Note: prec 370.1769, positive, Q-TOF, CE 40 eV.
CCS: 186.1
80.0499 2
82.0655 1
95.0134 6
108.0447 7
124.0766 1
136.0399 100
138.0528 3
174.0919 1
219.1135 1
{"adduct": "[M+H]+", "candidate_formulas": "C20H29ClFNS (+0.8 ppm), C20H23N3O4 (+2.1 ppm), C19H28ClNO4 (-2.9 ppm), C18H20FN7O (-4.6 ppm); 66 CHNOPSFCl formulas within 10 ppm", "formula": "C20H23N3O4", "fragments": "136.0399 C7H6NO2+, 108.0447 C6H6NO+", "smiles": "C1CC(C(=O)Nc2ccccc2OC)CCN1C(=O)c1ccc(OC)nc1"}
